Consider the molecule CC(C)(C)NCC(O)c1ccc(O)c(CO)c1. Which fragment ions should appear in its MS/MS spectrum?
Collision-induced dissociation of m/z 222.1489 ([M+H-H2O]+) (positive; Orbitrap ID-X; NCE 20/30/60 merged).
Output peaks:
- > 30 %: 148.0753 [C9H10NO+]
- 5–30 %: 222.1487 [C13H20NO2+] 166.0861 [C9H12NO2+] 133.0517 [C8H7NO+] 130.0646 [C9H8N+] 121.0643 [C8H9O+] 103.0537 [C8H7+] 93.0694 [C7H9+] 91.0537 [C7H7+] 79.0537 [C6H7+] 57.0696 [C4H9+]
- ≤ 5 %: 120.0802 [C8H10N+] 95.0487 [C6H7O+] 80.0490 [C5H6N+] 55.0175
